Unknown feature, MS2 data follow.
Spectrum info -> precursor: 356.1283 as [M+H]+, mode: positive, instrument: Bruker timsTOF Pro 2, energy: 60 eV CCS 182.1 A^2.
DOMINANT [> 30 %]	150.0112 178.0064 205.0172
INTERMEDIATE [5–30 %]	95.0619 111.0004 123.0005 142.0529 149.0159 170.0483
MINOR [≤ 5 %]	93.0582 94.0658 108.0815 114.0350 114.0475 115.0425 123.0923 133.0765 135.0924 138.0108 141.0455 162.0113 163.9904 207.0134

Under [M+H]+, neutral M equals 356.1283 - 1.0073 = 355.1210 Da.
Only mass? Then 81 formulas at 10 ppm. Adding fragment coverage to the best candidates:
C14H19FN5O3P +0.2 ppm, 100%
C13H15F2N7O3 +1.6 ppm, 100%
C18H18ClN5O +2.9 ppm, 100%
C17H18N5O2P +3.4 ppm, 100%
Fragment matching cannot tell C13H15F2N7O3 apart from C18H18ClN5O; the correct formula is C18H18ClN5O (+2.9 ppm, RDBE 12).
Breaking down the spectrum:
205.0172 C10H6ClN2O+, loss of C8H13N3
162.0113 C9H5ClN+, loss of C9H14N4O
142.0529 C9H6N2+, loss of C9H13ClN3O
123.0923 C7H11N2+, loss of C11H8ClN3O
111.0004 C6H4Cl+, loss of C12H15N5O
95.0619 C5H7N2+, loss of C13H12ClN3O
Give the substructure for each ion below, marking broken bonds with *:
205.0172 *C(=O)c1c[nH]nc1-c1ccccc1Cl
142.0529 *c1ccccc1-c1n[nH]cc1*
111.0004 *c1ccccc1Cl
95.0619 *C(*)c1cnn(C)c1
Answer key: 4-{1-[3-(2-chlorophenyl)-1H-pyrazole-4-carbonyl]pyrrolidin-3-yl}-1-methyl-1H-pyrazole (C18H18ClN5O); SMILES Cn1cc(C2CCN(C(=O)c3c[nH]nc3-c3ccccc3Cl)C2)cn1
